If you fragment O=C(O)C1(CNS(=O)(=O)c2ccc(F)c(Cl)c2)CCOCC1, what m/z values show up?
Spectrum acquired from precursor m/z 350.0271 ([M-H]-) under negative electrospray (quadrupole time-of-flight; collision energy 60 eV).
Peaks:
Dominant (30-100%): m/z 77.965 [NO2S-], 108.025, 144.002, 207.964 [C6H4ClFNO2S-]
Intermediate (5-30%): m/z 78.972 [HNO2S-], 79.980 [H2NO2S-], 88.018, 144.986
Minor (0-5%): m/z 109.008
